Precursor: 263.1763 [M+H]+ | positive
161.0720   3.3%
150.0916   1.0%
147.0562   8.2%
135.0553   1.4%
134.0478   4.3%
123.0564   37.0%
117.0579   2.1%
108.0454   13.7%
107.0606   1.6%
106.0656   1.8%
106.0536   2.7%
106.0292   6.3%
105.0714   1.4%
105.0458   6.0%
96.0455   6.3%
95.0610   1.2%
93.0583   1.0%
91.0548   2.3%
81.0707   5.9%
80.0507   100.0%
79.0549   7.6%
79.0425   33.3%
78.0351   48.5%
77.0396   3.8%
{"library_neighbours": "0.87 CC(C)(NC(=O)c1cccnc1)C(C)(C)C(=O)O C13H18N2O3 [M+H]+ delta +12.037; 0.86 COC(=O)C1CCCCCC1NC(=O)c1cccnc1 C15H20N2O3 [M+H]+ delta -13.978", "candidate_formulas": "C8H22N8S (+0.8 ppm), C13H27O3P (-2.9 ppm), C15H22N2O2 (+3.4 ppm), C8H19FN8O (+9.3 ppm), C12H26N2O2S (-9.4 ppm); 8 CHNOPSFCl formulas within 10 ppm", "formula": "C15H22N2O2", "smiles": "COC1C(C)(C)C(NC(=O)c2cccnc2)C1(C)C", "instrument": "Bruker timsTOF Pro 2", "collision_energy": "60 eV", "ccs": "173.3"}
